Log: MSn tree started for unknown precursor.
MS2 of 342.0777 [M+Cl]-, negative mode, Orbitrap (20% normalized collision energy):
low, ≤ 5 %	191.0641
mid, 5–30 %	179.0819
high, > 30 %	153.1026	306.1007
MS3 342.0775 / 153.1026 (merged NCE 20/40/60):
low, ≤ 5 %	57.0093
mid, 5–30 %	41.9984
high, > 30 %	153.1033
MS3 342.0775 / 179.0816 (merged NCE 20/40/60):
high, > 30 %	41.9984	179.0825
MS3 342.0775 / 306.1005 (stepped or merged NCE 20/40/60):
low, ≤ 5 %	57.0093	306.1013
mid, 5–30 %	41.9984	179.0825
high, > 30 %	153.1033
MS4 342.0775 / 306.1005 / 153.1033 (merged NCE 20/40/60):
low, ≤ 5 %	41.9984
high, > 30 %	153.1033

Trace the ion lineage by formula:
C15H18Cl2N3O2-, minus C7H5Cl2NO gives C8H13N2O-
C15H18Cl2N3O2-, minus C6H7Cl2N gives C9H11N2O2-
C15H18Cl2N3O2-, minus ClH gives C15H17ClN3O2-, minus C7H4ClNO gives C8H13N2O-
formula: C15H18ClN3O2
smiles: O=C(NNC(=O)C1C2CCCCC21)Nc1ccc(Cl)cc1
